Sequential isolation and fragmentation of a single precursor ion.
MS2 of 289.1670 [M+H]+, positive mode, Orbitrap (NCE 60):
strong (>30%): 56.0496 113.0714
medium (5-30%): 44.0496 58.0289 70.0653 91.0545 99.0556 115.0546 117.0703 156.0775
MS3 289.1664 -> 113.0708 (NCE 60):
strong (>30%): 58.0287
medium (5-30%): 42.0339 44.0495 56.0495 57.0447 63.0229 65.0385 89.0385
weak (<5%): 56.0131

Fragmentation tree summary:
C15H21N4O2+ -(C10H12N2O)-> C5H9N2O+
1. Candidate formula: C15H20N4O2
2. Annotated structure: CNC(=O)NC1CN(C(=O)NC2CC2c2ccccc2)C1
